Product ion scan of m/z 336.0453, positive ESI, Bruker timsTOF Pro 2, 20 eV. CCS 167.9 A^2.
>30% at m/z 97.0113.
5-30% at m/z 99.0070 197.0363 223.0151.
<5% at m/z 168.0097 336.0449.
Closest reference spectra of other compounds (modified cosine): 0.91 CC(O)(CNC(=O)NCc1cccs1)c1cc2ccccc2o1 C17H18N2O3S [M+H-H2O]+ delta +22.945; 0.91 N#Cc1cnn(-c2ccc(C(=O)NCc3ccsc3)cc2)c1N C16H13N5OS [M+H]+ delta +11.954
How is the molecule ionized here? [M+H]+
Candidate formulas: C12H12F3N3OS2 (+1.9 ppm), C14H13N3O3S2 (-5.4 ppm), C10H3F6N7 (+7.8 ppm); 96 CHNOPSFCl formulas within 10 ppm
State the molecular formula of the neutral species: C12H12F3N3OS2
What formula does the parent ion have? C12H13F3N3OS2+
Unsaturation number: 7
Suggested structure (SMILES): O=C(NCCc1nc(C(F)(F)F)cs1)NCc1cccs1
